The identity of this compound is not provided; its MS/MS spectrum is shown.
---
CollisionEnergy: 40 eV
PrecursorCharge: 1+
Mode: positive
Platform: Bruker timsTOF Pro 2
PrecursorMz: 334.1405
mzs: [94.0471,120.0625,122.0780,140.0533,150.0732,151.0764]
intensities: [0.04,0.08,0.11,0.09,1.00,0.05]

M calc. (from [M+H]+): 334.1405 - 1.0073 = 333.1332 Da
Accurate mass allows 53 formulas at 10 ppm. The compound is C14H21F2N3O2S (+2.9 ppm, 5 rings plus double bonds).
Interpretation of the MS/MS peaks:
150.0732 C6H10F2NO+, loss of C8H12N2OS
140.0533 C7H10NS+, loss of C7H12F2N2O2
122.0780 C5H10F2N+, loss of C9H12N2O2S
120.0625 C5H8F2N+, loss of C9H14N2O2S
94.0471 C3H6F2N+, loss of C11H16N2O2S
Structural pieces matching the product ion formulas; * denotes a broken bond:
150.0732 *C1COCCN1CC(F)F
140.0533 *C(CC)c1nc(C)cs1
94.0471 *CN(*)CC(F)F
Candidate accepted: CCC(NC(=O)C1COCCN1CC(F)F)c1nc(C)cs1, C14H21F2N3O2S.
